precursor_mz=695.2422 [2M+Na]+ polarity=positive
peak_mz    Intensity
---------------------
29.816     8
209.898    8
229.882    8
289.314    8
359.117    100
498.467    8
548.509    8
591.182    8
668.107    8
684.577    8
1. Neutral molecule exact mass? 336.1256
2. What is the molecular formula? C15H20N4O3S
3. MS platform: Bruker timsTOF Pro 2
4. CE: 40 eV
5. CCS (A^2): 246.9
